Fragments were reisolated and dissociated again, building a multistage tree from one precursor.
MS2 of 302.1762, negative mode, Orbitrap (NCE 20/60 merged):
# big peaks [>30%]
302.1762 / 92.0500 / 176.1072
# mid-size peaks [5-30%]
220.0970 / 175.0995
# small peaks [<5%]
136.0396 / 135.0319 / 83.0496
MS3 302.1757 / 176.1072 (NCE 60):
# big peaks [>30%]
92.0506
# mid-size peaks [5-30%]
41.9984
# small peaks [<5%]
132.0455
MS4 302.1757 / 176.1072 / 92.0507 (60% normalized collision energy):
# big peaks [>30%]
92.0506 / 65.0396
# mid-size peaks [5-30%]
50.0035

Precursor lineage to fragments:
C18H24NO3-, minus C7H10O2 gives C11H14NO-, minus C5H8O gives C6H6N-
Question: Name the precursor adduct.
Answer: [M-H]-
Question: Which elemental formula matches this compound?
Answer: C18H25NO3
Question: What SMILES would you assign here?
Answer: CCCCC(=O)Nc1ccc(C(=O)OC2CCCCC2)cc1
